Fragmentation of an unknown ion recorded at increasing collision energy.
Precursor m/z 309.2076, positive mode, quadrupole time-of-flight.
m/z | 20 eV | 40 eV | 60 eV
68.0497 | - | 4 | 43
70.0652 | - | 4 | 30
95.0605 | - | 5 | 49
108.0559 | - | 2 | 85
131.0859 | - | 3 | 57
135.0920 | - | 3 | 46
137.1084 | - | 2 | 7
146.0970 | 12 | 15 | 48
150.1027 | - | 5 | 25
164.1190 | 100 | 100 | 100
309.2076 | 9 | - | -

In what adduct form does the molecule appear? [M+H]+
Which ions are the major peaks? 164.1190 C9H14N3+; 150.1027 C8H12N3+; 146.0970 C10H12N+; 131.0859 C10H11+; 108.0559 C5H6N3+; 95.0605 C5H7N2+; 70.0652 C4H8N+; 68.0497 C4H6N+
Predicted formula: C19H24N4
What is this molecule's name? 5-methyl-N-{[2-(pyrrolidin-1-yl)pyrimidin-5-yl]methyl}-2,3-dihydro-1H-inden-1-amine
Candidate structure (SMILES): Cc1ccc2c(c1)CCC2NCc1cnc(N2CCCC2)nc1
